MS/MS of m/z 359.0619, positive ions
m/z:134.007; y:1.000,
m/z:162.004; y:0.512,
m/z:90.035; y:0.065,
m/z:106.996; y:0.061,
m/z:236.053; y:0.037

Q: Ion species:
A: [M+H]+
Q: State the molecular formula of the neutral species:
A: C18H15ClN2O2S
Q: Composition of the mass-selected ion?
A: C18H16ClN2O2S+
Q: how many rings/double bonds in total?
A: 12
Q: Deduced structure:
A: O=C(c1ccc2ncsc2c1)N1CCOC(c2cccc(Cl)c2)C1
Q: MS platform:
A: Bruker timsTOF Pro 2
Q: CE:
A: 60 eV
Q: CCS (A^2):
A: 187.6
